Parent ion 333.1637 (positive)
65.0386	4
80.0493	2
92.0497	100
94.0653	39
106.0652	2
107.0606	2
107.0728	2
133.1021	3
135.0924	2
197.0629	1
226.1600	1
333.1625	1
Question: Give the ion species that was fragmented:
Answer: [M+H]+
Question: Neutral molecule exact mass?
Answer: 332.1558
Question: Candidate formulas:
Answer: C10H26ClFN6OS (+0.9 ppm), C15H25FN2O3S (-1.7 ppm), C18H24N2O2S (+1.7 ppm), C11H21FN8OS (+6.4 ppm); 52 CHNOPSFCl formulas within 10 ppm
Question: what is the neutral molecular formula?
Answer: C18H24N2O2S
Question: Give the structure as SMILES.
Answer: CC(C)(C)c1ccc(S(=O)(=O)CCNCc2cccnc2)cc1
Question: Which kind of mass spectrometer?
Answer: Bruker timsTOF Pro 2
Question: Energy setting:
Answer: 40 eV
Question: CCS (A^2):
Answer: 186.6
